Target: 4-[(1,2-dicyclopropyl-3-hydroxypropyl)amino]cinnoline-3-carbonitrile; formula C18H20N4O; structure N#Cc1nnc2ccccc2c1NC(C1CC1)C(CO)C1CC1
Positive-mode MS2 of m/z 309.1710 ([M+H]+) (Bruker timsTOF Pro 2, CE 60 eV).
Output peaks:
Peak m/z & Relative % \\
171.0670 & 100.0 \\
117.0467 & 33.6 \\
116.0500 & 59.4 \\
91.0549 & 19.2 \\
90.0346 & 20.2 \\
89.0393 & 73.2 \\
79.0550 & 15.3 \\
77.0393 & 57.5 \\
